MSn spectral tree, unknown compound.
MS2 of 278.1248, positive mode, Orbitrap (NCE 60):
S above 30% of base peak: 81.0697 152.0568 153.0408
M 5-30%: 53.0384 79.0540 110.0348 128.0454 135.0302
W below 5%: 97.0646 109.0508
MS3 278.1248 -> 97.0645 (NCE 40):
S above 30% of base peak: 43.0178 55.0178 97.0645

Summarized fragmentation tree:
C12H16N5O3+ -(C6H7N5O2)-> C6H9O+
- Which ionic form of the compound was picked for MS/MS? [M+H]+
- Proposed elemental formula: C12H15N5O3
- Class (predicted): Nucleoside and nucleotide analogues
- Give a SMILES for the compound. C=C1C(CO)C(O)CC1n1cnc2c(=O)nc(N)[nH]c21
- What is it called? Entecavir
